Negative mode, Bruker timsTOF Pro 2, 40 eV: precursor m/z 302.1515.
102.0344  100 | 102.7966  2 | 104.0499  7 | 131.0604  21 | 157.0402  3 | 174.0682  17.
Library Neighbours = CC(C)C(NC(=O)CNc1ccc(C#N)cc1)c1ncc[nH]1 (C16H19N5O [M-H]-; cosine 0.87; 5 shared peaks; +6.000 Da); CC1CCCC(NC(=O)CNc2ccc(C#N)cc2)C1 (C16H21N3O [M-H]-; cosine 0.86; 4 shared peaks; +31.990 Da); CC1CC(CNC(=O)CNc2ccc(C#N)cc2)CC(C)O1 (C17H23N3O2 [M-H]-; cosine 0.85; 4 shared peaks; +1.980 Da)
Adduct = [M+HCOO]-
Formula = C15H19N3O
Fragments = 174.0682 C9H8N3O-; 131.0604 C8H7N2-; 104.0499 C7H6N-; 102.0344 C7H4N-
Smiles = C=CCC(CC)NC(=O)NCc1cccc(C#N)c1
